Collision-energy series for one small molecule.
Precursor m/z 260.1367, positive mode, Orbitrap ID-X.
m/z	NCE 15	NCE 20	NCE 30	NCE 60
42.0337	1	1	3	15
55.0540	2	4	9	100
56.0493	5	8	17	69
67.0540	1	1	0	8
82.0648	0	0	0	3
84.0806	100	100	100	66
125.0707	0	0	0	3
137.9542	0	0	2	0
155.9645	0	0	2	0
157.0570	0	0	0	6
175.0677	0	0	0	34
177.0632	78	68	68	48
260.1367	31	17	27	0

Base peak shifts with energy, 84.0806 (C5H10N+) first, then 55.0540 (C4H7+) at the top of the ramp.
Adduct: [M+H]+
Fragments: 177.0632 C7H8F3N2+; 84.0806 C5H10N+; 56.0493 C3H6N+; 55.0540 C4H7+; 42.0337 C2H4N+
Formula: C12H16F3N3
Smiles: CN(c1ccnc(C(F)(F)F)c1)C1CCNCC1
